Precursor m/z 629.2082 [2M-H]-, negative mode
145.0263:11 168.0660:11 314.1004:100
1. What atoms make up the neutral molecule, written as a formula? C15H16F3NO3
2. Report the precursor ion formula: C30H31F6N2O6-
3. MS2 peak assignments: 314.1004 C15H15F3NO3-, 168.0660 C8H10NO3-
4. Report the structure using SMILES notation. O=C(NC1CCC(C(=O)O)CC1)c1ccccc1C(F)(F)F
5. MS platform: Bruker timsTOF Pro 2
6. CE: stepped 20/40/60 eV
7. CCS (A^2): 248.3
